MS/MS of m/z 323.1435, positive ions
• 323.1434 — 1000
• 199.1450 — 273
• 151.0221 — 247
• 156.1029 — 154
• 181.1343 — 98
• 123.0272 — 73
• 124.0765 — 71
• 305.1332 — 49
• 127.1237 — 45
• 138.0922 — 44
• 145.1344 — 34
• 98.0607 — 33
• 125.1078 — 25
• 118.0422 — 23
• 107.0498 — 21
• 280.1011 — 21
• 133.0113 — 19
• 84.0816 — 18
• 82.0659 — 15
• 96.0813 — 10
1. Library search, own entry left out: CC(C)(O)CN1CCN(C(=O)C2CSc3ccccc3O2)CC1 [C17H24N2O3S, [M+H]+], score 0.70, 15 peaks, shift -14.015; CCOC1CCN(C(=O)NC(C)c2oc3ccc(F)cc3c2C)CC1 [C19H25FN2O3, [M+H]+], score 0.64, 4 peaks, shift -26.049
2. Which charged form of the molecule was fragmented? [M+H]+
3. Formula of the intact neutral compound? C16H22N2O3S
4. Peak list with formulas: 305.1332 C16H21N2O2S+, 199.1450 C10H19N2O2+, 181.1343 C10H17N2O+, 156.1029 C8H14NO2+, 151.0221 C8H7OS+, 127.1237 C7H15N2+, 124.0765 C7H10NO+, 123.0272 C7H7S+
5. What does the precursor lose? H2O (water) to 305.1332
6. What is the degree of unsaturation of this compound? 7
7. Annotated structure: CC(O)CN1CCN(C(=O)C2CSc3ccccc3O2)CC1
8. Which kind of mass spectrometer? Bruker timsTOF Pro 2
9. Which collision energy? stepped 20/40/60 eV
10. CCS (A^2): 173.8
